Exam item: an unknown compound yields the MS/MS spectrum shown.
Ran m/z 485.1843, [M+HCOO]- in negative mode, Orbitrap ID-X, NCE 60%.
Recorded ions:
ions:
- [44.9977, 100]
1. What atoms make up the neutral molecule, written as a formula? C23H25FN4O4
2. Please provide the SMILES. COc1cc(OC)cc(C2(F)CCN(C(=O)c3ccc(=O)n(-c4cnn(C)c4)c3)CC2)c1
